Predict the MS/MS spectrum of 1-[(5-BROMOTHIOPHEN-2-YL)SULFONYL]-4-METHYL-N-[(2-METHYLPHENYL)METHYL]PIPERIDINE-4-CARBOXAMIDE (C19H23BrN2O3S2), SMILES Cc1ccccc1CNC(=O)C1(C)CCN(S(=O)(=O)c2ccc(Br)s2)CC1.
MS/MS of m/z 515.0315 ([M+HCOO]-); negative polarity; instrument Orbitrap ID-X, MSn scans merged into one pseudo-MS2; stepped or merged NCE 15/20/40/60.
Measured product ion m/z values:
dominant: 78.919 80.980 159.953 160.906 239.879 469.026. intermediate: 44.998 77.965 79.973 94.983 224.868 242.031 389.099.
